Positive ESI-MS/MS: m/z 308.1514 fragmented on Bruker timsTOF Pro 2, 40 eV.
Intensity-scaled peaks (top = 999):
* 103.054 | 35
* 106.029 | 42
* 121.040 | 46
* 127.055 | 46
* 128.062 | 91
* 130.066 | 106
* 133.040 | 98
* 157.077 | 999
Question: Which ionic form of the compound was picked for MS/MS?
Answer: [M+H]+
Question: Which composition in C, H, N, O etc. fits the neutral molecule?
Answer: C17H17N5O
Question: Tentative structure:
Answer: CNC(=O)c1cccnc1NCc1ccc(-n2cccn2)cc1
